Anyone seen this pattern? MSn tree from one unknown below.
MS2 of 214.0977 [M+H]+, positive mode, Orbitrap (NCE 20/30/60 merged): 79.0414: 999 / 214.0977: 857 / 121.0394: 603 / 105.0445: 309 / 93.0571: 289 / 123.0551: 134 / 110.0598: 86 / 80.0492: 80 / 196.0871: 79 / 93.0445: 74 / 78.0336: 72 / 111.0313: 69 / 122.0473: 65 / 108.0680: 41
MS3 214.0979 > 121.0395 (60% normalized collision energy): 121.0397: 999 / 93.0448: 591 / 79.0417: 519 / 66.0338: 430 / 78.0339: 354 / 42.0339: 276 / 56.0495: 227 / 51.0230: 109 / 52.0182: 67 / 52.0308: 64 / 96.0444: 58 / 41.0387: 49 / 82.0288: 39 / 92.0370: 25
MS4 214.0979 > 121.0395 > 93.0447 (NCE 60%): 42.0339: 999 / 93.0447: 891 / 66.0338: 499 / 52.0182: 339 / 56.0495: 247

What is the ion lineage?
C12H12N3O+ -(C6H7N)-> C6H5N2O+ -(CO)-> C5H5N2+
Q: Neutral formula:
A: C12H11N3O
Q: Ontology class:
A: Organoheterocyclic compounds > Pyridines and derivatives > Pyridinecarboxylic acids and derivatives
Q: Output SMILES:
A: O=C(NNc1ccccc1)c1ccncc1
